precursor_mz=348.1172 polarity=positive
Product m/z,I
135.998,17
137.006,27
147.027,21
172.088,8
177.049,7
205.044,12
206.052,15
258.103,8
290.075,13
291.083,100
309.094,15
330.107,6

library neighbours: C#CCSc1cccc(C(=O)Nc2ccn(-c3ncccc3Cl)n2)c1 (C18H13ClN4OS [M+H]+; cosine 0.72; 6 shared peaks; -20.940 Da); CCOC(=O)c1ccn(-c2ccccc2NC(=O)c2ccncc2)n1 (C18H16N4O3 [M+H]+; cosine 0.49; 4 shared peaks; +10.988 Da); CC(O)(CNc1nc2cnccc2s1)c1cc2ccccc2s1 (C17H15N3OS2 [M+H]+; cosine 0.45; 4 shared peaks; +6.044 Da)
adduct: [M+H]+
formula: C20H17N3OS
neutral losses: H2O (water) to 330.107
smiles: C#CCSc1cccc(C(=O)Nc2nn(-c3ccccc3)cc2C)c1
instrument: Bruker timsTOF Pro 2
collision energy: 40 eV
ccs: 189.6
